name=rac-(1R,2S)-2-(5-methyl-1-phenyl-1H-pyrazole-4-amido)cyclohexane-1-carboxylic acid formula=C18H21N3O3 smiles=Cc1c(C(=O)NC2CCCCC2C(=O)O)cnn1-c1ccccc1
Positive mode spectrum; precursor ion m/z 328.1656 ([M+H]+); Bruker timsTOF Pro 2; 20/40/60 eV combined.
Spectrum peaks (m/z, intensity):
strong (>30%): 185.072 328.166
medium (5-30%): 118.066 130.066 159.092
weak (<5%): 77.040 81.071 116.050
